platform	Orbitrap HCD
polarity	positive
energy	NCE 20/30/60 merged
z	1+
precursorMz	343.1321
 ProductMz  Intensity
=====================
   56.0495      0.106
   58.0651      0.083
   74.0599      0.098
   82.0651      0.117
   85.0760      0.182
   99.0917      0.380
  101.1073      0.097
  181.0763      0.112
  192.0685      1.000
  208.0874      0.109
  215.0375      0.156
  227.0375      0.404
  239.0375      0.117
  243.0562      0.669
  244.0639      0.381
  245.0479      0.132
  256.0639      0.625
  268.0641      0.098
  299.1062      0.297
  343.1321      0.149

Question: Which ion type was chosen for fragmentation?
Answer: [M+H]+
Question: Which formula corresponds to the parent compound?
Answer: C18H19ClN4O
Question: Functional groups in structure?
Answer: aniline nitrogen, benzene ring, piperazine, aryl chloride
Question: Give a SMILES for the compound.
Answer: C[N+]1([O-])CCN(C2=Nc3cc(Cl)ccc3Nc3ccccc32)CC1
Question: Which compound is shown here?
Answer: Clozapine N-oxide
